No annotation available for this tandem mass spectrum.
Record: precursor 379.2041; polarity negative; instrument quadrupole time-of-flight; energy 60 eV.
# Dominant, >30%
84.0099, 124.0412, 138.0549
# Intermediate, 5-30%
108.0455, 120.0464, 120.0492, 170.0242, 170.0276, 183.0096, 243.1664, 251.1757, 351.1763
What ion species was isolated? [M-H]-
Candidate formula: C20H32N2O3S
Enter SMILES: C1CC(NC(=O)CN2C(=O)CC3(CCSC3)C2=O)CCC1C(C)(C)CC
